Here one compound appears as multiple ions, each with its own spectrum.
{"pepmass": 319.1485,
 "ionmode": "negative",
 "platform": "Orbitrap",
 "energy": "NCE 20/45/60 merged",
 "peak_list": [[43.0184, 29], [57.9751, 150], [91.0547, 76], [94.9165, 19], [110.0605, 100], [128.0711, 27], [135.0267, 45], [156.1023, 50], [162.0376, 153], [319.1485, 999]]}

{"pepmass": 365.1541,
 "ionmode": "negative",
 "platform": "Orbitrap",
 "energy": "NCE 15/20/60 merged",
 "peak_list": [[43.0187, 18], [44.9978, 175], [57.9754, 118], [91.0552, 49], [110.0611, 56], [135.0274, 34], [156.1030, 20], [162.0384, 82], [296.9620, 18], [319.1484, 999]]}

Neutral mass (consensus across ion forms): 320.1558 from 319.1485 as [M-H]-; 320.1559 from 365.1541 as [M+HCOO]-
Q: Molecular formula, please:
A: C17H24N2O2S
Q: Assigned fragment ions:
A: from the [M-H]- precursor, 162.0376 C9H8NS-; 156.1023 C8H14NO2-; 110.0605 C6H8NO-; 91.0547 C7H7-; 57.9751 CNS-
Q: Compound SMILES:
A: CCOC(=O)C1CCN(C(=S)NCCc2ccccc2)CC1
